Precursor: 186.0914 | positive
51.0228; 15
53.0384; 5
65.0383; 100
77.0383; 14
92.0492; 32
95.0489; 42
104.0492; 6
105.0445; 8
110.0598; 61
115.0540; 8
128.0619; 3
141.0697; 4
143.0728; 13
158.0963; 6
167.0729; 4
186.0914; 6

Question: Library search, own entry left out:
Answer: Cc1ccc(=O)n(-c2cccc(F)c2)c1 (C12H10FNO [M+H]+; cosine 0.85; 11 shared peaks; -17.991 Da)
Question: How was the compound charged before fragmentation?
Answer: [M+H]+
Question: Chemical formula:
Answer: C12H11NO
Question: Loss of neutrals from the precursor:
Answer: CO (carbon monoxide) to 158.0963
Question: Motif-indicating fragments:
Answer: 77.0383 = phenyl
Question: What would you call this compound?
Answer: Pirfenidone
Question: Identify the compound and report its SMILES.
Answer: Cc1ccc(=O)n(-c2ccccc2)c1
Question: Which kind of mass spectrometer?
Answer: Orbitrap ID-X
Question: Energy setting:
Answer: NCE 60
